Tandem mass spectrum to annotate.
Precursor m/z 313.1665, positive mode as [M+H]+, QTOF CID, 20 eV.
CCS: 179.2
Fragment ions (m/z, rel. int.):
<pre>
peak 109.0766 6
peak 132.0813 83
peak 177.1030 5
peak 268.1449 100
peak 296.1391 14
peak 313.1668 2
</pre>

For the [M+H]+ case the neutral comes to 313.1665 - 1.0073 = 312.1592 Da.
Only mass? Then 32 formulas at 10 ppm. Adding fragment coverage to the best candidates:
C8H22FN8O2P +1.6 ppm, 100%
C17H20N4O2 +1.9 ppm, 100%
C10H17FN10O +6.9 ppm, 100%
Tie-break: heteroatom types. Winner C17H20N4O2 (+1.9 ppm, RDBE 10); runner-up C10H17FN10O needs more element kinds.
Going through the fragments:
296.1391 C17H18N3O2+, loss of ammonia (H3N)
268.1449 C16H18N3O+, loss of formamide (or NH3 + CO) (CH3NO)
177.1030 C10H13N2O+, loss of C7H8N2O
132.0813 C9H10N+, loss of C8H11N3O2
109.0766 C6H9N2+, loss of C11H12N2O2
Hence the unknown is Cc1n[nH]c(C)c1CC(=O)N1CCc2ccccc2C1C(N)=O, corresponding to C17H20N4O2.
